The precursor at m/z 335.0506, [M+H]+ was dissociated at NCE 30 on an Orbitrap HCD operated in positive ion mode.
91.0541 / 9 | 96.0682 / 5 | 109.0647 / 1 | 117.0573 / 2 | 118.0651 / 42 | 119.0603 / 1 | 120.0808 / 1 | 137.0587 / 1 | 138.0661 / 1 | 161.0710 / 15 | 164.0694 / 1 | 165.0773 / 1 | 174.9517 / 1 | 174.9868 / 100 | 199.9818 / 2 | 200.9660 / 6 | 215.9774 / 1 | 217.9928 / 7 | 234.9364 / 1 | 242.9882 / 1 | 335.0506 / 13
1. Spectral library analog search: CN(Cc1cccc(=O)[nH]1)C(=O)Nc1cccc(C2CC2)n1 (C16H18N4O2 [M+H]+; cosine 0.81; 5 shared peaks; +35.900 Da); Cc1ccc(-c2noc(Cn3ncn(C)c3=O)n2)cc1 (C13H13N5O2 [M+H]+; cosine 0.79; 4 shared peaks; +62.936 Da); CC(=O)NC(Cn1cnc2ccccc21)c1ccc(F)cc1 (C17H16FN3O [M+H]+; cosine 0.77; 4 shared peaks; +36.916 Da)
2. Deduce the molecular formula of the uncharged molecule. C14H15BrN4O
3. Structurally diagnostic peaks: 91.0541 = benzyl/tropylium
4. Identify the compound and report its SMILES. c1ccc(C=NNC(=O)c2c(Br)c(C)nn2C)c(C)c1
